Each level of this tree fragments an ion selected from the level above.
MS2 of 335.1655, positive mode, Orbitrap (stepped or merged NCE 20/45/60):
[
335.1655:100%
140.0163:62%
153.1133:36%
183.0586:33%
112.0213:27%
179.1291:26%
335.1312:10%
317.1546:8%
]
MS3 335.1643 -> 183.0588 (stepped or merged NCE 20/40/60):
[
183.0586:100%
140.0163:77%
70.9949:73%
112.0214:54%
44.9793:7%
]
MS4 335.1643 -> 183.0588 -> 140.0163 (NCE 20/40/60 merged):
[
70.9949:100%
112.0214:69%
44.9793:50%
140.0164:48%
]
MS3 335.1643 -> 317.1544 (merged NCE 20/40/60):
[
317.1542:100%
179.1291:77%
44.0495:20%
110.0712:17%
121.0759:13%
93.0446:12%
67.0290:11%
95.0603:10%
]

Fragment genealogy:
C15H23N6OS+ -(C7H12N4)-> C8H11N2OS+ -(C2H5N)-> C6H6NOS+
C15H23N6OS+ -(H2O)-> C15H21N6S+
1. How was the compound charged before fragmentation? [M+H]+
2. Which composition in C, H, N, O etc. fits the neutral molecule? C15H22N6OS
3. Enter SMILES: CCNc1cc(NCCNC(=O)c2sc(C)nc2C)nc(C)n1
